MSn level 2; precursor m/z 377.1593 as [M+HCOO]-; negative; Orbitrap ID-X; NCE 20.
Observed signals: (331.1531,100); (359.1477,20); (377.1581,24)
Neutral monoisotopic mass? 332.1624
Which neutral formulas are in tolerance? C13H17FN10 (-3.2 ppm), C19H24O5 (-3.8 ppm), C15H25F5S (+4.2 ppm); 23 CHNOPSFCl formulas within 5 ppm
Based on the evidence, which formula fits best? C19H24O5
Neutral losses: CH2O2 (formic acid from the adduct) to 331.1531
Predicted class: Prenol lipids / Diterpenoids
NP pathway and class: Terpenoids > Diterpenoids
Compound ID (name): Gibberellin A61
Deduced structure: C=C1CC23CC1CCC2C12OC(=O)C(C)(CCC1O)C2C3C(=O)O
